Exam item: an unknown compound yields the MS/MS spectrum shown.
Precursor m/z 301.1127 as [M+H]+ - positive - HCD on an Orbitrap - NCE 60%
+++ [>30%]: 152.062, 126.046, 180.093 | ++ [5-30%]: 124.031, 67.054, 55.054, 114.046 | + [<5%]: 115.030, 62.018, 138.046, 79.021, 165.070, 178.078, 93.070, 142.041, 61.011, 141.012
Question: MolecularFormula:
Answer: C12H17FN4O2S
Question: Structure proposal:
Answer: C1C(NS(=O)(=O)C2CC2)CCCN1c1ncc(F)cn1
